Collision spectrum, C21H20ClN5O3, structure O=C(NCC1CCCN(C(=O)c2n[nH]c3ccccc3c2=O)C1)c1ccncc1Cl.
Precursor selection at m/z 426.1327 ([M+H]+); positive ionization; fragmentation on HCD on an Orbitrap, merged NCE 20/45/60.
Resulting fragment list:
191.0451 100
163.0502 77
145.0396 74 C8H5N2O+
254.1056 53 C12H17ClN3O+
426.1328 46 C21H21ClN5O3+
98.0963 35 C6H12N+
139.9898 29 C6H3ClNO+
96.0807 29 C6H10N+
